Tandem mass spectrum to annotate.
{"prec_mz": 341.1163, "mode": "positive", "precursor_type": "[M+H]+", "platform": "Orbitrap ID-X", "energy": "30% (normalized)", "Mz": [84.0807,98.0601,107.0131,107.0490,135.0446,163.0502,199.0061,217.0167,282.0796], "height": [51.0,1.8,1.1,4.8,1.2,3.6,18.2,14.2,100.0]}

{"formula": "C15H20N2O5S", "groups": "amide; sulfonamide; benzene ring; piperidine", "smiles": "CNC(=O)C1CCCCN1S(=O)(=O)c1cccc2c1OCCO2"}
